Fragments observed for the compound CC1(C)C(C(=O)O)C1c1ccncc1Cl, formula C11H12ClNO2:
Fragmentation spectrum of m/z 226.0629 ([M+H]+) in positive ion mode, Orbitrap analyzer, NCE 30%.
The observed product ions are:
127.018 20
132.080 2 C9H10N+
146.096 12 C10H12N+
156.021 5 C7H7ClNO+
162.091 3 C10H12NO+
166.041 8 C9H9ClN+
167.049 20 C9H10ClN+
175.062 6 C10H9NO2+
180.057 13 C10H11ClN+
181.065 61 C10H12ClN+
182.073 100 C10H13ClN+
190.086 59 C11H12NO2+
198.068 3 C10H13ClNO+
211.039 8 C10H10ClNO2+
226.063 48 C11H13ClNO2+
